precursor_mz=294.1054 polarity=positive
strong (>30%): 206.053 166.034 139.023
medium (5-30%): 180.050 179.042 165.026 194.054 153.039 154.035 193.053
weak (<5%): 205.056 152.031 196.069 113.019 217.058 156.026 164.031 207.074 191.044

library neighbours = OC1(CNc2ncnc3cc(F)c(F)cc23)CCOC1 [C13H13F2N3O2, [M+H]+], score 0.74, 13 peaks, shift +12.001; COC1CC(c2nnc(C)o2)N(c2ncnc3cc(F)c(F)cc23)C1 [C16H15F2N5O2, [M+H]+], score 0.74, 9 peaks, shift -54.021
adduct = [M+H]+
neutral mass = 293.0976
formula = C14H13F2N3O2
precursor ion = C14H14F2N3O2+
smiles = COC(=O)C1CCCN1c1ncnc2cc(F)c(F)cc12
name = methyl 1-(6,7-difluoroquinazolin-4-yl)pyrrolidine-2-carboxylate
instrument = Bruker timsTOF Pro 2
collision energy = 60 eV
ccs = 160.4
